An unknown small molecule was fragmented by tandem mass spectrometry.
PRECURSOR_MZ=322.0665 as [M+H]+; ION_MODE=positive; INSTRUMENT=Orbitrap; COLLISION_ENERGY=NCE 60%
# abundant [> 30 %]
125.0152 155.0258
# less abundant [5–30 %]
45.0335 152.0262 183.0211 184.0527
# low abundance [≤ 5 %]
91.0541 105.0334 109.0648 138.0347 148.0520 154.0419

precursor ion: C16H17ClNO2S+
fragments: 155.0258 C8H8ClO+, 152.0262 C8H7ClN+, 125.0152 C7H6Cl+
diagnostic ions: 125.0152 = chlorobenzyl; 91.0541 = benzyl/tropylium
formula: C16H16ClNO2S
class: Amino acids, peptides, and analogues
groups: ester; methoxy; tertiary amine; benzene ring; thiophene; aryl chloride
name: clopidogrel
smiles: COC(=O)C(c1ccccc1Cl)N1CCc2sccc2C1
